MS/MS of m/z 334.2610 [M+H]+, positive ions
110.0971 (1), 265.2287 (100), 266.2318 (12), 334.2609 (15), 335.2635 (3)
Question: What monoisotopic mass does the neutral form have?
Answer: 333.2529
Question: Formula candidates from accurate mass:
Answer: C16H36N3O2P (-2.4 ppm), C18H31N5O (+2.6 ppm), C17H36ClN3O (-2.9 ppm), C18H39NS2 (+4.0 ppm), C17H35NO5 (+6.6 ppm); 7 CHNOPSFCl formulas within 10 ppm
Question: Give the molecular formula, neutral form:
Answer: C18H31N5O
Question: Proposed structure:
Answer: CN(CC1CCCCC1)C(=O)CN1CCCC(n2ccnn2)CC1
Question: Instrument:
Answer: Bruker timsTOF Pro 2
Question: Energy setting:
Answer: 20 eV
Question: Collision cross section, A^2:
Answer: 187.2
